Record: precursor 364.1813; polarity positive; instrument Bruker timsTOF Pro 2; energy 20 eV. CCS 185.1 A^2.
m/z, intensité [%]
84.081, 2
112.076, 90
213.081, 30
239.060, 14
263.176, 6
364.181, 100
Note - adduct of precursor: [M+H]+
Neutral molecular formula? C17H25N5O2S
Characteristic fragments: 84.081 = tetrahydropyridinium (piperidine type)
Structural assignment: C1CN(C(=O)NCC2CC3CCC2C3)CCC1C(=O)Nc1nncs1
